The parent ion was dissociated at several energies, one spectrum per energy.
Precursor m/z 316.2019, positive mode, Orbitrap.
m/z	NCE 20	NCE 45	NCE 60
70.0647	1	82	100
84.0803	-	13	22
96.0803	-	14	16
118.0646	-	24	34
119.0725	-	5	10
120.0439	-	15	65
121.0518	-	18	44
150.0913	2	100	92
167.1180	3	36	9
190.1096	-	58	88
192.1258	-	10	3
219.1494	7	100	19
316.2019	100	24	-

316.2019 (C18H26N3O2+) rules the low-energy spectrum, and 70.0647 (C4H8N+) rules the high-energy one.
Q: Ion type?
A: [M+H]+
Q: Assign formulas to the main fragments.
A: 219.1494 C13H19N2O+, 192.1258 C11H16N2O+, 190.1096 C11H14N2O+, 167.1180 C9H15N2O+, 150.0913 C9H12NO+, 121.0518 C7H7NO+, 120.0439 C7H6NO+, 118.0646 C8H8N+
Q: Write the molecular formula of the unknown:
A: C18H25N3O2
Q: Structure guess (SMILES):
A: COc1ccccc1N1CCN(C2CCN(C3CC3)C2=O)CC1
